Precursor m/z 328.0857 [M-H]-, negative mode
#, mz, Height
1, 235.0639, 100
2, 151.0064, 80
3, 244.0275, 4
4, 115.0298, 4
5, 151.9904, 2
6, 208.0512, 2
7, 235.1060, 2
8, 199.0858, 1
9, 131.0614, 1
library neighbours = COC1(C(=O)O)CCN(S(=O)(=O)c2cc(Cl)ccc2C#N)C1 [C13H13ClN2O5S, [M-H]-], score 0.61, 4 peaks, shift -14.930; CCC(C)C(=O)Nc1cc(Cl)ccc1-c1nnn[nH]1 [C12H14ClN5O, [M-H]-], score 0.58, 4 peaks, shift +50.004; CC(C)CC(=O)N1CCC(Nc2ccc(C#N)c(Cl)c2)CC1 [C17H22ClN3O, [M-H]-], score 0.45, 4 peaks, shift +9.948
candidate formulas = C17H16ClN3O2 (-0.4 ppm), C15H20FNO2S2 (+3.1 ppm), C12H19ClF3N3S (-3.2 ppm); 27 CHNOPSFCl formulas within 5 ppm
formula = C17H16ClN3O2
fragments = 244.0275 C12H7ClN3O-
name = N-(3-chloro-4-[1,3]oxazolo[4,5-b]pyridin-2-ylphenyl)pentanamide
smiles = CCCCC(=O)Nc1ccc(-c2nc3ncccc3o2)c(Cl)c1
instrument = Orbitrap ID-X
collision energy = NCE 60
